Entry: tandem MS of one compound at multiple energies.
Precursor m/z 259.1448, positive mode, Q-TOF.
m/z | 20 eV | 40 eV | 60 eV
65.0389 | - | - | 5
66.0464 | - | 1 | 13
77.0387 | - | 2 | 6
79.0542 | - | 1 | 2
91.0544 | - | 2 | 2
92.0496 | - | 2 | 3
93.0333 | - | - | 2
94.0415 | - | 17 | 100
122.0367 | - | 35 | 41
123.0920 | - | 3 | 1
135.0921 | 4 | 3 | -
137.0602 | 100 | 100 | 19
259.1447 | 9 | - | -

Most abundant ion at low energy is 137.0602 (C8H9O2+); at high energy it is 94.0415 (C6H6O+).
Adduct	[M+H]+
Formula	C15H18N2O2
Smiles	COc1ccc(CN(C)c2cccc(C)n2)cc1O
